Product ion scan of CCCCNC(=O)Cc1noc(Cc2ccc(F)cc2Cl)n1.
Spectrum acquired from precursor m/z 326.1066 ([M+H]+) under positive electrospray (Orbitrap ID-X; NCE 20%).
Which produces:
{"mzs": [57.0698,74.0963,97.0396,143.0060,156.1131,157.0971,227.0383,252.0336,253.0175,270.0442,308.0965,326.1068],
 "intensities": [0.14,0.82,0.16,0.23,0.30,0.16,0.92,0.74,0.24,0.28,0.15,1.00],
 "annotation": ["C4H9+","C4H12N+","C4H5N2O+","C7H5ClF+","C7H14N3O+","","C10H9ClFN2O+","C11H8ClFN3O+","C11H7ClFN2O2+","C11H10ClFN3O2+","C15H16ClFN3O+","C15H18ClFN3O2+"]}
